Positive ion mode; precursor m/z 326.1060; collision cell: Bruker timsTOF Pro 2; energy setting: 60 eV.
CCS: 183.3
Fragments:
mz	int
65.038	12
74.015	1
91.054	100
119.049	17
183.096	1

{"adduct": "[M+H]+", "formula": "C18H16ClN3O", "smiles": "Cc1ccccc1C(=O)Nc1cnn(-c2ccc(Cl)cc2)c1C"}
